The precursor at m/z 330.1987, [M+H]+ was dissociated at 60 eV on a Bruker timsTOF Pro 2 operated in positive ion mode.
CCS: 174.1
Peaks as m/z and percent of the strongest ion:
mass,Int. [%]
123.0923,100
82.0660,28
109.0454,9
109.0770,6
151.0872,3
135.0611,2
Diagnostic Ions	109.0454 = fluorobenzyl
Formula	C19H24FN3O
Rdbe	9
Smiles	Cc1nn(C)c(C)c1CC(=O)N1CCCC1Cc1cccc(F)c1
